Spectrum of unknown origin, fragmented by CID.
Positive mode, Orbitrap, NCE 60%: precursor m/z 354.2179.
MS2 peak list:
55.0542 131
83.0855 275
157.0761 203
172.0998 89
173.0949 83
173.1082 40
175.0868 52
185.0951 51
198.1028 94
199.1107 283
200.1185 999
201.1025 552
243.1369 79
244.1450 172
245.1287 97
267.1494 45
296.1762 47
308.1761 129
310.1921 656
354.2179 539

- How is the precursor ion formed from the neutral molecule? [M+H]+
- Formula: C21H27N3O2
- Elucidated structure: Cc1cc(N2CCOCC2)nc2ccc(NC(=O)C3CCCCC3)cc12
